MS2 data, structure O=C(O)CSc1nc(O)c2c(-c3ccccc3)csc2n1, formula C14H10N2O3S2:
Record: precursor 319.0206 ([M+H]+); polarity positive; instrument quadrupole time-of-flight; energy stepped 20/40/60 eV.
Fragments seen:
short (≤ 5 %): 140.050	145.011	159.027	170.061	154.065	180.045	173.006	153.058
medium (5–30 %): 319.021 [C14H11N2O3S2+]	186.014	115.055	186.038	243.989 [C12H6NOS2+]	184.022	196.022 [C12H6NS+]	158.019	172.022
tall (> 30 %): 214.032	301.010 [C14H9N2O2S2+]	273.015 [C13H9N2OS2+]
Collision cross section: 167.8
